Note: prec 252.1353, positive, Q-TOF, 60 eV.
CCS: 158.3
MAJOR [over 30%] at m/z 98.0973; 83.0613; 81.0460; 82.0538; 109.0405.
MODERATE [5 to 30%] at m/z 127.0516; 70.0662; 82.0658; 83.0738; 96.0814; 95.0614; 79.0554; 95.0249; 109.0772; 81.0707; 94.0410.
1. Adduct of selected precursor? [M+H]+
2. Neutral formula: C12H17N3O3
3. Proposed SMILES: n1cc(C(=O)N2CCCC(C)C2C(=O)O)n(C)c1
